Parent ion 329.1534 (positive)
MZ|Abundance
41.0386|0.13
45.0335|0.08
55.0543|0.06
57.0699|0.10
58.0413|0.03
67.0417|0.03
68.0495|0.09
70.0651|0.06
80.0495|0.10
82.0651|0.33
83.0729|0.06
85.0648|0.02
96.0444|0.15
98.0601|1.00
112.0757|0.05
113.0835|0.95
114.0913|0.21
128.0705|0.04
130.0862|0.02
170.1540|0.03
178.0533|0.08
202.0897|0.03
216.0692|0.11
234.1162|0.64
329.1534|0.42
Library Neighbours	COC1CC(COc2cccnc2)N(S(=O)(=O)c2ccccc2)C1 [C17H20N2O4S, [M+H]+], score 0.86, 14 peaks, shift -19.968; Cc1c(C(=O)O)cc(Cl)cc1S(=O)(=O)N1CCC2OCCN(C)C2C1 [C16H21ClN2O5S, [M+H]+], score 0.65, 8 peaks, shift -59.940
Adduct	[M+H]+
Formula	C15H24N2O4S
Smiles	COC1CC(COc2cccnc2)N(S(=O)(=O)CC(C)C)C1
Instrument	Orbitrap ID-X, MSn scans merged into one pseudo-MS2
Collision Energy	merged NCE 20/30/40/60
